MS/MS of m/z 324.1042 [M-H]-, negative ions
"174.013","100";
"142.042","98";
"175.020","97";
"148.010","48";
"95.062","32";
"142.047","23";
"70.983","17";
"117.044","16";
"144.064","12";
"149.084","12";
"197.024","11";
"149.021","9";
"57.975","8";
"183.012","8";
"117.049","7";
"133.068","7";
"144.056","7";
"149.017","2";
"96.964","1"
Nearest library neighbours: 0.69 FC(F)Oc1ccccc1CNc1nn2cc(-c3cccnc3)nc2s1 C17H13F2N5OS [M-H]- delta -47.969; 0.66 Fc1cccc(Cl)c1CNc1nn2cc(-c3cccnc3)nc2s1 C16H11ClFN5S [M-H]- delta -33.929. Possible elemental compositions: C17H18F3NS (+0.8 ppm), C15H15N7S (+1.6 ppm), C11H20FN3O5S (+2.2 ppm); 53 CHNOPSFCl formulas within 10 ppm. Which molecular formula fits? C15H15N7S. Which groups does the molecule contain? pyridine; imidazole; pyrazole. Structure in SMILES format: Cc1nn(C)cc1CNc1nn2cc(-c3cccnc3)nc2s1. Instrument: Bruker timsTOF Pro 2. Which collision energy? 60 eV. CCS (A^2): 184.7.
